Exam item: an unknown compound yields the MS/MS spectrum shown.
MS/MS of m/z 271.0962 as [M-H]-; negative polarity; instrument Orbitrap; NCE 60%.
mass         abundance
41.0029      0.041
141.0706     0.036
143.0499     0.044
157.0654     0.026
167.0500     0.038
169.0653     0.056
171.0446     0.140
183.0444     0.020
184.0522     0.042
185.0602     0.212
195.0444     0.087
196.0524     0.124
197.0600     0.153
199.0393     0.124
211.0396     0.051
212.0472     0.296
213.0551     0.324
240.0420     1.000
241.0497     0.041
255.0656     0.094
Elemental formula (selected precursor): C16H15O4-
The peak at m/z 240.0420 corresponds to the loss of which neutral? C2H7
Deduce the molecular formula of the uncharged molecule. C16H16O4
Double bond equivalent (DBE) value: 9
Biosynthetic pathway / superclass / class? Shikimates and Phenylpropanoids / Stilbenoids
Identify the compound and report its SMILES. COc1cc(C=Cc2ccc(O)c(O)c2)cc(OC)c1
Which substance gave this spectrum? 3'-Hydroxypterostilbene
